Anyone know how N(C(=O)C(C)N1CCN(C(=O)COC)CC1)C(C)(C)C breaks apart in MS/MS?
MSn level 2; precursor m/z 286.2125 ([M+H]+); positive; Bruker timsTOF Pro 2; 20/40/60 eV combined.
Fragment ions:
70.0659 2 C4H8N+
82.0659 4 C5H8N+
113.1080 12 C6H13N2+
116.0713 5 C5H10NO2+
125.1080 7 C7H13N2+
142.0869 17 C7H12NO2+
185.1294 100 C9H17N2O2+
230.1507 3 C10H20N3O3+
286.2133 23 C14H28N3O3+
CCS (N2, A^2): 175.4
